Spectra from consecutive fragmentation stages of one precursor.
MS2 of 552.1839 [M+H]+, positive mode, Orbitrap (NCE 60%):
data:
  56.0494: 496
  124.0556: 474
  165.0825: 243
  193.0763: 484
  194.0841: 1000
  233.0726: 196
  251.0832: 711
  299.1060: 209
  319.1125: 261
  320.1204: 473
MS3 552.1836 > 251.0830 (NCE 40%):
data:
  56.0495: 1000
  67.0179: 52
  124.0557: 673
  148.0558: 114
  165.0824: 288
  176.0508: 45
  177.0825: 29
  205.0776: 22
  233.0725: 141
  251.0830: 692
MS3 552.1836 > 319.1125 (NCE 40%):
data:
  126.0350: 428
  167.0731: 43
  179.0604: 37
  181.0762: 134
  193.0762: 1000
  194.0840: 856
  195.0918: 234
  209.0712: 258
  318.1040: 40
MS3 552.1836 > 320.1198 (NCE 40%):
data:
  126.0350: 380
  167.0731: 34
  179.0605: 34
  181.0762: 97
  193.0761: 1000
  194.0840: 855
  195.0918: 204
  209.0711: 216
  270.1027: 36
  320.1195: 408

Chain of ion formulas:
C31H24F2N5O3+ -(C12H9FN2O2)-> C19H15FN3O+
Formula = C31H23F2N5O3
Class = Benzene and substituted derivatives / Anilides
Smiles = Cc1c(C(=O)Nc2ccc(Oc3ccnc4[nH]cc(-c5ccccc5)c34)c(F)c2)c(=O)n(-c2ccc(F)cc2)n1C
